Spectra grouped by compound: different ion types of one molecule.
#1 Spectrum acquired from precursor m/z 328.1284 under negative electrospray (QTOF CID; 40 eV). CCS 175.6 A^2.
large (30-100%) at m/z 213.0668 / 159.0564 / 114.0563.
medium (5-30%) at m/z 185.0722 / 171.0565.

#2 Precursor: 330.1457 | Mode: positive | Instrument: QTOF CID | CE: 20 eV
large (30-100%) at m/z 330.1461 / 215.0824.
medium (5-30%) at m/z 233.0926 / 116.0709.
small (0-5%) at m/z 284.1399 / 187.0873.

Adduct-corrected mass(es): 329.1357 from 328.1284 as [M-H]-; 329.1384 from 330.1457 as [M+H]+.
Deduce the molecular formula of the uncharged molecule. C17H19N3O4. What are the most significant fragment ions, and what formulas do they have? from the [M-H]- precursor, 213.0668 C12H9N2O2-; 185.0722 C11H9N2O-; 171.0565 C10H7N2O-; 159.0564 C9H7N2O-; 114.0563 C5H8NO2-. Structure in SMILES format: O=C(O)C1CCCN1C(=O)CCCc1nc2ccccc2c(=O)[nH]1.
